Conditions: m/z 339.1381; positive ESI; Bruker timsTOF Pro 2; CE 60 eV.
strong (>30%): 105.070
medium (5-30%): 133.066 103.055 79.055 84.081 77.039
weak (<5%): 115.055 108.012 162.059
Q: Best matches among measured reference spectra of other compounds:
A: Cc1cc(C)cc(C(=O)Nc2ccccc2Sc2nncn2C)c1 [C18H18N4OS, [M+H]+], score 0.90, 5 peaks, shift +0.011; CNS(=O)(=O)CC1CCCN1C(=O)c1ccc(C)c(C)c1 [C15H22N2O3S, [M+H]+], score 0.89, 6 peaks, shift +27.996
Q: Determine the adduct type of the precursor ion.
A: [M+H]+
Q: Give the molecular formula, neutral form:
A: C16H22N2O4S
Q: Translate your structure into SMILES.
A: CS(=O)(=O)N1CCC(NC(=O)C2COc3ccccc3C2)CC1
